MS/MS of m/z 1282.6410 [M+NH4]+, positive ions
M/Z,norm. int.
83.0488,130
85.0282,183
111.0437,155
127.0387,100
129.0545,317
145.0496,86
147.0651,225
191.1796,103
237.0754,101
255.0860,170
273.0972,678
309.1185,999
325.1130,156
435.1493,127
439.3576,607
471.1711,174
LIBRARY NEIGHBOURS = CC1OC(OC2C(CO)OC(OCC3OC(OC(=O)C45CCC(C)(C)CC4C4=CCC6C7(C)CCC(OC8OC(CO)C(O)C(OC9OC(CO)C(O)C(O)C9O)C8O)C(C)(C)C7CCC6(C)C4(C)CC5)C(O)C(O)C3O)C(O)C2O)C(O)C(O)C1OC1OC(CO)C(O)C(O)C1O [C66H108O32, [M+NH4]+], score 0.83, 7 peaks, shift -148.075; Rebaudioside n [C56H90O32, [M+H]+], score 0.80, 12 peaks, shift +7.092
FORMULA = C60H96O28
RDBE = 13
CLASS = Terpene glycosides
SMILES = CC1OC(OC2C(CO)OC(OCC3OC(OC(=O)C45CCC(C)(C)CC4C4=CCC6C7(C)CCC(OC8OC(C(=O)O)C(O)C(OC9OC(CO)C(O)C(O)C9O)C8O)C(C)(C)C7CCC6(C)C4(C)CC5)C(O)C(O)C3O)C(O)C2O)C(O)C(O)C1O
INSTRUMENT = Orbitrap ID-X
COLLISION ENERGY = stepped or merged NCE 15/20/60
